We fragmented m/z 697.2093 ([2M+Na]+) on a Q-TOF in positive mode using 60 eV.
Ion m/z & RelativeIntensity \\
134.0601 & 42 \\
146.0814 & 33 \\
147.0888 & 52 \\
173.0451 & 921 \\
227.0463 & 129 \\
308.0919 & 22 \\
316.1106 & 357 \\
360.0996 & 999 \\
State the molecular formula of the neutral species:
C15H19N3O4S
Hydrogen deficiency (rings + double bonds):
8
Structure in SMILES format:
CC(C)Cn1cnc(S(=O)(=O)N(C)c2ccccc2C(=O)O)c1
